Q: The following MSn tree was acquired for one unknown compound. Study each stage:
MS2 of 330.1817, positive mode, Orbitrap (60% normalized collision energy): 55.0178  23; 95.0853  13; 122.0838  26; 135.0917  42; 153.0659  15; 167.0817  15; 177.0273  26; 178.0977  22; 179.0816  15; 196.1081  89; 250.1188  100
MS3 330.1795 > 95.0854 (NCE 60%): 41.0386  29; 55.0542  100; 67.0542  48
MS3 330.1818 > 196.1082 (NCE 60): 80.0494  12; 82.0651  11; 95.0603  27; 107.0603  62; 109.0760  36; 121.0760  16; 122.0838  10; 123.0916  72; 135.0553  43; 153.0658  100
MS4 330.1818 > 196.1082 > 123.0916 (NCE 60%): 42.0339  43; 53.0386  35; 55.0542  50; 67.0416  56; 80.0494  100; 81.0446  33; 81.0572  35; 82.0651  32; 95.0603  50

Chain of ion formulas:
C18H24N3O3+ -(C11H13N3O3)-> C7H11+
C18H24N3O3+ -(C9H10O)-> C9H14N3O2+ -(C2H3NO2)-> C7H11N2+
Adduct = [M+H]+
Formula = C18H23N3O3
Smiles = Cn1cncc1C1CN(C(=O)C2CC3C=CC2CC3)CC1C(=O)O
